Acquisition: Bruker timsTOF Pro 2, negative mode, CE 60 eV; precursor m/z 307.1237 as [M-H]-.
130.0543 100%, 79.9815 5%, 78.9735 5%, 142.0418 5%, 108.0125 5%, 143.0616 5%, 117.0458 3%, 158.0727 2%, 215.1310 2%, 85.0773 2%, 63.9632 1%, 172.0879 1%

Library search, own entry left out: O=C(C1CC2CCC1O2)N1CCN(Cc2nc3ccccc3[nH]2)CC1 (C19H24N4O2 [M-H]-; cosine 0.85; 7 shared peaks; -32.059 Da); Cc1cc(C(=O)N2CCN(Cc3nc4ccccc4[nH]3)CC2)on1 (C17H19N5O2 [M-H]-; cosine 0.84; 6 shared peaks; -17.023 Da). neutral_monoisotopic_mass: 308.1307. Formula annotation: C14H20N4O2S. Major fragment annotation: 130.0543 C8H6N2-; 79.9815 H2NO2S-; 78.9735 HNO2S-. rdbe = 7. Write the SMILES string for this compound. CCS(=O)(=O)N1CCN(Cc2nc3ccccc3[nH]2)CC1.
